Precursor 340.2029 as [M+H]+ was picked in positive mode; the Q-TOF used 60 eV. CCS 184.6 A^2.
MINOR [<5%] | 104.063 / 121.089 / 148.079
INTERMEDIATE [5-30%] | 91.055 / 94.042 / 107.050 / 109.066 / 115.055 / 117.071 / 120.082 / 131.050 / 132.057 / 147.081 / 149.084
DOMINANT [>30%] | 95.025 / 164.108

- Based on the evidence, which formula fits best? C20H25N3O2
- Elucidated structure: COc1cccc(C2(NC(=O)c3ccn(C4CCCCC4)n3)CC2)c1
